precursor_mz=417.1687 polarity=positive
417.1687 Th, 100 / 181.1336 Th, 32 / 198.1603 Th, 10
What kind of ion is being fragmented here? [M+H]+. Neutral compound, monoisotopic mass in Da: 416.1615. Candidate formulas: C21H25ClN4O3 (-0.2 ppm), C14H24F4N6O2S (-0.8 ppm), C17H34FO4PS2 (-1.4 ppm), C17H23F3N6OS (+1.9 ppm), C22H25F5S (+4.1 ppm); 82 CHNOPSFCl formulas within 5 ppm. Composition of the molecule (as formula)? C21H25ClN4O3. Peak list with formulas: 198.1603 C10H20N3O+, 181.1336 C10H17N2O+. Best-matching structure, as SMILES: CN1CCC(N2CCC(NC(=O)Cc3coc(-c4ccc(Cl)cc4)n3)CC2)C1=O. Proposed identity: 2-[2-(4-chlorophenyl)-1,3-oxazol-4-yl]-N-[1-(1-methyl-2-oxopyrrolidin-3-yl)piperidin-4-yl]acetamide. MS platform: Orbitrap ID-X. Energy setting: NCE 20.
